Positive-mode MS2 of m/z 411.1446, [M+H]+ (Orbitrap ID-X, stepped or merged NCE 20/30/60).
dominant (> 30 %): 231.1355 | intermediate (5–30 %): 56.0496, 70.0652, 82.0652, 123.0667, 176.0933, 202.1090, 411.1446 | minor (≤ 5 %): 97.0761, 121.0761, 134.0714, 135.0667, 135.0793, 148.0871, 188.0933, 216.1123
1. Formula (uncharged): C19H19ClN8O
2. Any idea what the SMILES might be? Cc1nc2cncc(N3CCN(Cc4nc5ccc(Cl)cc5c(=O)[nH]4)CC3)n2n1
